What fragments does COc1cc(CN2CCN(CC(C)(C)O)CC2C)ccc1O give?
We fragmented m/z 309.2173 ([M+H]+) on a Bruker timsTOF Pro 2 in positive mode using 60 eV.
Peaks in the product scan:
65.039 26 C5H5+
66.046 84 C5H6+
77.039 74 C6H5+
79.054 39 C6H7+
91.055 37 C7H7+
94.042 943 C6H6O+
97.076 60 C5H9N2+
107.049 25 C7H7O+
122.037 999 C7H6O2+
137.060 973 C8H9O2+
140.131 20 C8H16N2+
Collision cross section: 180.7
